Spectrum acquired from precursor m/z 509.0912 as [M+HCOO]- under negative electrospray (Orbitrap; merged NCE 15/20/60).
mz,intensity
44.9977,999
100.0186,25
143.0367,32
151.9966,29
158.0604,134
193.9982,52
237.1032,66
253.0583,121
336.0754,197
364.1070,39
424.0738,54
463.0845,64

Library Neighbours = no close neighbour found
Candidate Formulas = C21H16F4N4O2S (0.0 ppm), C24H18F2N4S2 (-2.4 ppm), C16H21ClN4O10 (-3.5 ppm), C29H12N4O3 (+4.4 ppm); 207 CHNOPSFCl formulas within 5 ppm
Formula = C21H16F4N4O2S
Fragments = 463.0845 C21H15F4N4O2S-
Class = Imidazolidines
Smiles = CNC(=O)c1ccc(N2C(=S)N(c3ccc(C#N)c(C(F)(F)F)c3)C(=O)C2(C)C)cc1F
Name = Enzalutamide
